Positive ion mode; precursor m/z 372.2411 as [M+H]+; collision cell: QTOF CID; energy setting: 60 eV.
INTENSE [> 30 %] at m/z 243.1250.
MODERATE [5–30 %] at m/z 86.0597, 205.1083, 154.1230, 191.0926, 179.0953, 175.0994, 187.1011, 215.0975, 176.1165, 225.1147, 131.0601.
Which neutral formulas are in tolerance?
C20H29N5O2 (+4.6 ppm), C17H30F5N3 (-5.8 ppm), C20H37NOS2 (+5.8 ppm); 28 CHNOPSFCl formulas within 10 ppm
Q: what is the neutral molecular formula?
C20H29N5O2
Give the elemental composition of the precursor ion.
C20H30N5O2+
Product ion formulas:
205.1083 C10H13N4O+, 191.0926 C9H11N4O+, 175.0994 C9H11N4+, 131.0601 C8H7N2+, 86.0597 C4H8NO+
Calculate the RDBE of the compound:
9
Groups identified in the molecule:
amide, tertiary amine
Suggested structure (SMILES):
CCn1c(C)cc(C(=O)N2CCCN(Cc3noc(C4CC4)n3)CC2)c1C
